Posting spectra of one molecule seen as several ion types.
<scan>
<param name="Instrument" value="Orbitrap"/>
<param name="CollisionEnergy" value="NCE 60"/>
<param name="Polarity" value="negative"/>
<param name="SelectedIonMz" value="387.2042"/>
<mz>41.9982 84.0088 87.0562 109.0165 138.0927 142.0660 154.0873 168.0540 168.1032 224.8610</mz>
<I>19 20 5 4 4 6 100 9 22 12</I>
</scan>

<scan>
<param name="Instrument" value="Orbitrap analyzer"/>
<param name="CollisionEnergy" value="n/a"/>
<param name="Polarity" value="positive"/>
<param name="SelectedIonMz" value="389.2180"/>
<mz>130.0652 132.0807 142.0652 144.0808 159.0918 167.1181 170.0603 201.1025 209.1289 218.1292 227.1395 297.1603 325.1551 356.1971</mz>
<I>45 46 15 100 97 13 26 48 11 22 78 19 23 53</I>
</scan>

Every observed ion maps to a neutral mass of 388.2115 from 387.2042 as [M-H]-, 388.2107 from 389.2180 as [M+H]+.
1. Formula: C20H28N4O4
2. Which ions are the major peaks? from the [M-H]- precursor, 168.1032 C9H14NO2-, 154.0873 C8H12NO2-, 142.0660 C10H8N-, 84.0088 C3H2NO2-, 41.9982 CNO-
3. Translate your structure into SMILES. CNC(=O)C(Cc1c[nH]c2ccccc12)NC(=O)C(CC(=O)NO)CC(C)C
4. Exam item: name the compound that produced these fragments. Ilomastat
